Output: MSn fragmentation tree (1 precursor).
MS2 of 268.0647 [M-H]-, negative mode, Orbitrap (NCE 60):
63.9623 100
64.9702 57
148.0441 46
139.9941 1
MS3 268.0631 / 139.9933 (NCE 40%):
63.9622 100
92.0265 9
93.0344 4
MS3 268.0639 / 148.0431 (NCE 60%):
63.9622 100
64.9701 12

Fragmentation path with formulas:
C12H14NO4S-, minus C6H10NO2 gives C6H4O2S-
C12H14NO4S-, minus C7H4O2 gives C5H10NO2S-
Formula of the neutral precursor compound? C12H15NO4S
Can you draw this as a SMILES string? C1CCCN(S(=O)(=O)c2cccc(C(=O)O)c2)C1
